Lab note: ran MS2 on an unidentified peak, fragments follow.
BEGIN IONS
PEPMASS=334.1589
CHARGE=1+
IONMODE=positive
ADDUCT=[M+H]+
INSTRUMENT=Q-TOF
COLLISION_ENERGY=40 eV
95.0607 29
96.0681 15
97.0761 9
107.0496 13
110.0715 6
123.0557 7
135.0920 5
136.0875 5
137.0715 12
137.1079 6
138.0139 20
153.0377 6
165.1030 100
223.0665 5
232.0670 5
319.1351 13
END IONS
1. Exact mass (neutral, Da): 333.1511
2. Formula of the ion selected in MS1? C17H24N3O2S+
3. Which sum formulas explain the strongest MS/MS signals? 319.1351 C16H21N3O2S+; 165.1030 C9H13N2O+; 137.0715 C7H9N2O+; 123.0557 C6H7N2O+; 110.0715 C5H8N3+; 97.0761 C5H9N2+; 96.0681 C5H8N2+; 95.0607 C5H7N2+
4. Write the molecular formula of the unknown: C17H23N3O2S
5. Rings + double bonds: 8
6. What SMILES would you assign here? Cn1ccnc1C1OCCCC1NCc1ccc(S(C)=O)cc1
